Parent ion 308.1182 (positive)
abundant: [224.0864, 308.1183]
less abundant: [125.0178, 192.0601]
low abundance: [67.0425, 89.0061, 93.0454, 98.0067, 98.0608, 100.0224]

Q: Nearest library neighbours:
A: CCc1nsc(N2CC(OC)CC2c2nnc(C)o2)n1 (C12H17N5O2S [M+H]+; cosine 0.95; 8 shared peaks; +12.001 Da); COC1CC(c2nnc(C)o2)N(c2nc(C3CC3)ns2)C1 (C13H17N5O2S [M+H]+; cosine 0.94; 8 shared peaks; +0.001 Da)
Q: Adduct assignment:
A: [M+H]+
Q: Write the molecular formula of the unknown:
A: C13H17N5O2S
Q: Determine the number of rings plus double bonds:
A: 8
Q: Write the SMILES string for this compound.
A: COC1CC(c2nc(C)no2)N(c2nc(C3CC3)ns2)C1
Q: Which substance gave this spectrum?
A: 5-[(2R,4R)-1-(3-cyclopropyl-1,2,4-thiadiazol-5-yl)-4-methoxypyrrolidin-2-yl]-3-methyl-1,2,4-oxadiazole
Q: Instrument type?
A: Bruker timsTOF Pro 2
Q: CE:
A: 20/40/60 eV combined
Q: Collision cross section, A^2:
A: 168.9
